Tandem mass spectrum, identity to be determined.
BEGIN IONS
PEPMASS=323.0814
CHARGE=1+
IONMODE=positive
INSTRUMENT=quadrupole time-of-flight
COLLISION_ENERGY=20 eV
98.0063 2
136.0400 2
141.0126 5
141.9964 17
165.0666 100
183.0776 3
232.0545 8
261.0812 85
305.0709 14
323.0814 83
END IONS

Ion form [M+H]+; neutral M computed as 323.0814 - 1.0073 = 322.0741.
Searched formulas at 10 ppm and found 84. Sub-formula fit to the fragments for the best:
C11H8F2N8O2 +0.9 ppm, 100%
C13H14N4O4S +1.7 ppm, 100%
C8H9F3N8O3 -2.6 ppm, 100%
Fragment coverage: C13H14N4O4S equals C11H8F2N8O2. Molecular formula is C13H14N4O4S (+1.7 ppm, RDBE 9).
Fragment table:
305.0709 C13H13N4O3S+, loss of water (H2O)
261.0812 C12H13N4OS+, loss of CH2O3
165.0666 C8H9N2O2+, loss of C5H6N2O2S
141.9964 C5H4NO2S+, loss of C8H11N3O2
141.0126 C5H5N2OS+, loss of C8H10N2O3
So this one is 2-{[(2,5,6-trimethyl-3-oxo-2,3-dihydropyridazin-4-yl)formamido]methyl}-1,3-thiazole-4-carboxylic acid, C13H14N4O4S, with SMILES C(=O)(O)c1csc(CNC(=O)c2c(C)c(C)nn(C)c2=O)n1.
